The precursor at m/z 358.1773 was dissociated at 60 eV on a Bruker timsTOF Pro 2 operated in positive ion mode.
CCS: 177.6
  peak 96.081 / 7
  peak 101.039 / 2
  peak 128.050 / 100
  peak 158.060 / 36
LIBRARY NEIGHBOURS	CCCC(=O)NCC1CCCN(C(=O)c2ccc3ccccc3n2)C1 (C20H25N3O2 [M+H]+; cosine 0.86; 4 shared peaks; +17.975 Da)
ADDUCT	[M+H]+
CANDIDATE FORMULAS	C19H23N3O4 (+3.3 ppm), C13H24N7O3P (+6.2 ppm), C16H33ClFNS2 (-7.5 ppm), C16H25ClFN5O (-8.8 ppm), C13H28ClN3O6 (+9.4 ppm); 53 CHNOPSFCl formulas within 10 ppm
FORMULA	C19H23N3O4
PRECURSOR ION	C19H24N3O4+
RDBE	10
GROUPS	amide, alcohol, benzene ring, pyridine, piperidine
SMILES	CNC(=O)CC1(O)CCCN(C(=O)Cn2ccc3ccccc3c2=O)C1
